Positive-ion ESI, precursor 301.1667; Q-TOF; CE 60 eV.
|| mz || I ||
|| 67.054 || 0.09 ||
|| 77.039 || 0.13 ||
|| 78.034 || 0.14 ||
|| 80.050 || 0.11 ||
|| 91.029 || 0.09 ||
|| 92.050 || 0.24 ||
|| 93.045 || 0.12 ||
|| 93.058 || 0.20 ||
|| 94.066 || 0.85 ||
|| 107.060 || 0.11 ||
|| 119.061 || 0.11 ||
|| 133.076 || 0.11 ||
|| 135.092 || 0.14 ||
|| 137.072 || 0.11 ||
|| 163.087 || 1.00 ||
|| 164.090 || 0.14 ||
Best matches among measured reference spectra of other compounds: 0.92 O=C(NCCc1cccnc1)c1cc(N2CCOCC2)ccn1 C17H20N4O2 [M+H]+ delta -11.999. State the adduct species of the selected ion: [M+H]+. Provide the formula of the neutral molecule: C16H20N4O2. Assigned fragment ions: 163.087 C9H11N2O+, 135.092 C8H11N2+, 94.066 C6H8N+, 93.058 C6H7N+, 92.050 C6H6N+. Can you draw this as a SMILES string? O=C(NCCc1ccc[nH]1)c1cc(N2CCOCC2)ccn1. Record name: 4-(morpholin-4-yl)-N-[2-(1H-pyrrol-2-yl)ethyl]pyridine-2-carboxamide.
